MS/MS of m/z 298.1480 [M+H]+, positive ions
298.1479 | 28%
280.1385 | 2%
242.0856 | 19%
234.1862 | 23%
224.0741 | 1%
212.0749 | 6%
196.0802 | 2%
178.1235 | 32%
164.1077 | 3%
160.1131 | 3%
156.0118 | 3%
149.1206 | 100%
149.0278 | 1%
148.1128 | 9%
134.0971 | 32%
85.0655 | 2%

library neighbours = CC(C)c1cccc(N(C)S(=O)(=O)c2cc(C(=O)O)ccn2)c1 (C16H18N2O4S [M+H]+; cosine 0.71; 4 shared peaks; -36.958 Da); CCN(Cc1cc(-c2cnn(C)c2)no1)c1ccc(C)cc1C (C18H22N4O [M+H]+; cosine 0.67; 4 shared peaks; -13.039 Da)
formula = C15H23NO3S
neutral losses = C4H8 (butene) to 242.0856
smiles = C1(CS(=O)(=O)Nc2ccc(C(C)(C)C)cc2)CCCO1
instrument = Bruker timsTOF Pro 2
collision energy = 20 eV
ccs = 171.8
